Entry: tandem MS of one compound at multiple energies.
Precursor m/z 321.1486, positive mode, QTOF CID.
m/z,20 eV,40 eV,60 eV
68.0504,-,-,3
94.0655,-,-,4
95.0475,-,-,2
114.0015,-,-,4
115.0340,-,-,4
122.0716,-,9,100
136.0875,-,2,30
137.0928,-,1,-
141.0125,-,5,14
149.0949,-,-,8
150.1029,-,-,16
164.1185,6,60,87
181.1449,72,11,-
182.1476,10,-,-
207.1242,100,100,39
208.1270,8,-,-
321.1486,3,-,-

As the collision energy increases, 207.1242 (C10H15N4O+) gives way to 122.0716 (C6H8N3+) as the dominant ion.
Question: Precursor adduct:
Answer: [M+H]+
Question: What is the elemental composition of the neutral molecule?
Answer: C14H20N6OS
Question: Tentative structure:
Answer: Cc1csc(NC(=O)NCCCc2nnc3n2CCCC3)n1
